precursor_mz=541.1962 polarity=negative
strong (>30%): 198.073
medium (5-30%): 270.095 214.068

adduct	[2M-H]-
formula	C13H15F2NO3
fragments	270.095 C13H14F2NO3-, 214.068 C10H10F2NO2-
smiles	CCC(=O)N(CCC(=O)O)Cc1ccc(F)c(F)c1
instrument	Bruker timsTOF Pro 2
collision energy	40 eV
ccs	227.2
